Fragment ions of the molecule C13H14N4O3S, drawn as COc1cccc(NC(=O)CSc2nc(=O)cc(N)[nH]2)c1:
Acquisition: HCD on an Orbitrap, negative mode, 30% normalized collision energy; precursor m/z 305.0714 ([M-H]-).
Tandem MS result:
m/z 65.998  0.02; 114.997  0.02; 141.011  0.02; 142.008  0.09 "C4H4N3OS-"; 147.056  0.08; 156.024  0.08 "C5H6N3OS-"; 231.089  1.00
